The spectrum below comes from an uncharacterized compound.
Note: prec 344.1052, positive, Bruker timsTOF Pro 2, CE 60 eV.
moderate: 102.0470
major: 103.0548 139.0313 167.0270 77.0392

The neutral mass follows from [M+H]+ as 344.1052 - 1.0073 = 343.0979 Da.
Taking C19H18ClNO3 from the 80 candidates at 10 ppm (+1.2 ppm error, RDBE 11).
Fragment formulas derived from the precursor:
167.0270 C9H8ClO+, loss of C10H11NO2
139.0313 C8H8Cl+, loss of C11H11NO3
103.0548 C8H7+, loss of C11H12ClNO3
102.0470 C8H6+, loss of C11H13ClNO3
77.0392 C6H5+, loss of C13H14ClNO3; phenyl
Candidate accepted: Cc1cc(Cl)c(C(=O)N2CCC(C(=O)O)c3ccccc32)cc1C, C19H18ClNO3.
